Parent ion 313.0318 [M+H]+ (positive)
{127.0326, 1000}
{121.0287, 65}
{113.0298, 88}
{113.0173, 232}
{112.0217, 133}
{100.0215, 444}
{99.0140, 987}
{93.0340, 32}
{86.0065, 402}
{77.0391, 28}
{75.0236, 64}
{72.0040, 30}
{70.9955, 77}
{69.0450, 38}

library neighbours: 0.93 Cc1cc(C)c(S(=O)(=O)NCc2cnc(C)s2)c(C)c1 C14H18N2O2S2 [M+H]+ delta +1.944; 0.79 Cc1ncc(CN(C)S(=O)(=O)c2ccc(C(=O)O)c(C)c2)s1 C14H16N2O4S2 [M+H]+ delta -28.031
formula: C12H12N2O4S2
fragments: 127.0326 C5H7N2S+, 100.0215 C4H6NS+, 99.0140 C4H5NS+
rdbe: 8
smiles: n1cc(CNS(=O)(=O)c2ccc(C(=O)O)cc2)sc1C
name: 4-{[(2-methyl-1,3-thiazol-5-yl)methyl]sulfamoyl}benzoic acid
instrument: Bruker timsTOF Pro 2
collision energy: 60 eV
ccs: 173.3
